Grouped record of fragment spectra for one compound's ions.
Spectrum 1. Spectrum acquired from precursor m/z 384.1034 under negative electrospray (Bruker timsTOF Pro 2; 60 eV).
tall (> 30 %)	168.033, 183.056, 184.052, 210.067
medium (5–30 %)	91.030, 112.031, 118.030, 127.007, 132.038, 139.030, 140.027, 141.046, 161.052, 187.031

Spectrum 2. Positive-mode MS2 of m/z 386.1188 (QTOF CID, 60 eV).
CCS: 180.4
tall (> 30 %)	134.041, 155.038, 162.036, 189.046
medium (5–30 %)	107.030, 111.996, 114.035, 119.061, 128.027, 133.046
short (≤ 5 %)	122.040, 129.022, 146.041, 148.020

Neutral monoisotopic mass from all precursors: 385.1107 from 384.1034 as [M-H]-; 385.1115 from 386.1188 as [M+H]+.
1. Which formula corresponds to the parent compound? C19H17ClFN5O
2. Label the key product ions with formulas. from the [M+H]+ precursor, 155.038 C7H8ClN2+; 146.041 C9H5FN+
3. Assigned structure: O=C(c1c[nH]nc1-c1ccccc1F)N1CCN(c2ncccc2Cl)CC1
